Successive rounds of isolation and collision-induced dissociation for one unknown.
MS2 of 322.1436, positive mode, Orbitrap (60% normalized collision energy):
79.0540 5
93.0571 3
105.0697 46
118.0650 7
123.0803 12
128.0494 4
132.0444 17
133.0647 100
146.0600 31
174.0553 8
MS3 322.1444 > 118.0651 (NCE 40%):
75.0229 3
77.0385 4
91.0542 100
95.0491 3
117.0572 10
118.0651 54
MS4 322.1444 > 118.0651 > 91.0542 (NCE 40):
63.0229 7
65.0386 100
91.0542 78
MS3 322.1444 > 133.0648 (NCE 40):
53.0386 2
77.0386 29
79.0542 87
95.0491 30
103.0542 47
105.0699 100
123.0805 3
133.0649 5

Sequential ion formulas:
C20H20NO3+ -(C12H12O3)-> C8H8N+ -(CHN)-> C7H7+
C20H20NO3+ -(C11H11NO2)-> C9H9O+
ADDUCT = [M+H]+
FORMULA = C20H19NO3
SMILES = Cc1ccc(C(=O)CC(C(=O)O)c2c[nH]c3ccccc23)c(C)c1
NAME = Auxinole
